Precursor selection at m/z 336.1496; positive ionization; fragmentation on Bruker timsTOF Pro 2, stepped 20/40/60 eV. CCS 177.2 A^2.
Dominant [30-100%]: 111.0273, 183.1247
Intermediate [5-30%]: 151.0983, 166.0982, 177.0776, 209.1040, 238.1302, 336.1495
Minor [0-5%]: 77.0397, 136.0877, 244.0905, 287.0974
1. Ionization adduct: [M+H]+
2. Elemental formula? C15H21N5O2S
3. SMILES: COCc1nc2n(n1)CCCC2NC(=O)NCc1sccc1C
4. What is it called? 3-[2-(methoxymethyl)-5H,6H,7H,8H-[1,2,4]triazolo[1,5-a]pyridin-8-yl]-1-[(3-methylthiophen-2-yl)methyl]urea
